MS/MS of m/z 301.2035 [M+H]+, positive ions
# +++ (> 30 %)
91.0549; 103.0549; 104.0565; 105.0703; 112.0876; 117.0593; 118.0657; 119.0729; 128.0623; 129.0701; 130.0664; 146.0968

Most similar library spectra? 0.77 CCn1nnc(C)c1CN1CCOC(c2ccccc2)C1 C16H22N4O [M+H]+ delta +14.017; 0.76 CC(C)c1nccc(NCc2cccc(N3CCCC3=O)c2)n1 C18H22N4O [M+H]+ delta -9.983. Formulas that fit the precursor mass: C14H25FN4O2 (+0.2 ppm), C15H29N2O2P (-1.5 ppm), C17H24N4O (+4.0 ppm), C12H24F4N4 (+8.4 ppm), C10H21FN10 (+9.2 ppm); 11 CHNOPSFCl formulas within 10 ppm. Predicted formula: C17H24N4O. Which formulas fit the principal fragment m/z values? 130.0664 C9H8N+; 129.0701 C10H9+; 128.0623 C10H8+; 118.0657 C8H8N+; 117.0593 C8H7N+; 105.0703 C8H9+; 103.0549 C8H7+; 91.0549 C7H7+. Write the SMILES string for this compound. CC(C)c1nc(CN2CC(c3ccccc3)OCC2C)n[nH]1. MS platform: Bruker timsTOF Pro 2. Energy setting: 60 eV.
